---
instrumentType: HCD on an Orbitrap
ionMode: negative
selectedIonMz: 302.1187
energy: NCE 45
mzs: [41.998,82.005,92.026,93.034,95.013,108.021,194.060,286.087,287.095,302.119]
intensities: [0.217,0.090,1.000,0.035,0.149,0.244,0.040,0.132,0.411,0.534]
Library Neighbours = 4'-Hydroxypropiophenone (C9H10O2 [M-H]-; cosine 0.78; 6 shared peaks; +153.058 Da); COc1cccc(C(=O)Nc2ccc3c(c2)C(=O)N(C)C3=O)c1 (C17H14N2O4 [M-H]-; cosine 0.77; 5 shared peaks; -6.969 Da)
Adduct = [M-H]-
Candidate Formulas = C20H17NO2 (+0.2 ppm), C10H15F2N7O2 (+1.5 ppm), C8H20F2N5O3P (-4.0 ppm); 19 CHNOPSFCl formulas within 5 ppm
Formula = C20H17NO2
Smiles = COc1cccc(C(=O)Nc2cccc(-c3ccccc3)c2)c1
